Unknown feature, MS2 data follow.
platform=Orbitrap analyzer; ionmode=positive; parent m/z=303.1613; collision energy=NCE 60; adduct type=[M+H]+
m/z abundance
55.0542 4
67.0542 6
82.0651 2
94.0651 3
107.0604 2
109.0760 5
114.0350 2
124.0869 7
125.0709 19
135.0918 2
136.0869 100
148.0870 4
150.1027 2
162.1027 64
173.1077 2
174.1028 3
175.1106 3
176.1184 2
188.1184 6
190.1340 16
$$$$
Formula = C16H19FN4O
Smiles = Cc1cc(C)nc(N2CCC(COc3ccc(F)cn3)C2)n1
